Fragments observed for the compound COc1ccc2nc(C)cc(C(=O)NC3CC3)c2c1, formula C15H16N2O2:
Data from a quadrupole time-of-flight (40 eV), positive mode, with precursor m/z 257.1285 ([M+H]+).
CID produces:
strong (>30%): 158.0607 173.0842
medium (5-30%): 186.0919 187.0987 202.1230 229.1336
weak (<5%): 130.0655 131.0730 159.1047 172.0767 199.0867 213.1025
